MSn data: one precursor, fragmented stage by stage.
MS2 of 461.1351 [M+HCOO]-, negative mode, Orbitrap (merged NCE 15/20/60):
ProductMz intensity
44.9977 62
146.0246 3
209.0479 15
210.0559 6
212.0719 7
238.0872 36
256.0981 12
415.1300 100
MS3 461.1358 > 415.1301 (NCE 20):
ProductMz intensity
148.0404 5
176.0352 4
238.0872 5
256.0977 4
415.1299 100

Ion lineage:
C25H21N2O7- -(CH2O2)-> C24H19N2O5-
formula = C24H20N2O5
smiles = CCN1C(=O)c2ccccc2Oc2ccc(C(=O)NCc3ccc4c(c3)OCO4)cc21
name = N-(1,3-BENZODIOXOL-5-YLMETHYL)-10-ETHYL-11-OXO-10,11-DIHYDRODIBENZO[B,F][1,4]OXAZEPINE-8-CARBOXAMIDE
